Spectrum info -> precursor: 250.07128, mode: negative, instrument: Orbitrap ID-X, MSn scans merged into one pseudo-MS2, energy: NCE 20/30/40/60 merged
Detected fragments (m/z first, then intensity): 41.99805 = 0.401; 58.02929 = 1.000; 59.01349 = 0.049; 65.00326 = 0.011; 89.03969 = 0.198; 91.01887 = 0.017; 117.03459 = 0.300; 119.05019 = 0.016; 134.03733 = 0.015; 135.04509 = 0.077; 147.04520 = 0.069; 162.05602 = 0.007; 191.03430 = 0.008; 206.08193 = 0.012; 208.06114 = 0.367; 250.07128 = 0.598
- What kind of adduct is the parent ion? [M-H]-
- Assigned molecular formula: C12H13NO5
- Can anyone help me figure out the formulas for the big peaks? 208.06114 C10H10NO4-; 117.03459 C8H5O-; 89.03969 C7H5-; 58.02929 C2H4NO-; 41.99805 CNO-
- What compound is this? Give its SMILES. CC(=O)NC(CC(=O)O)c1ccc2c(c1)OCO2
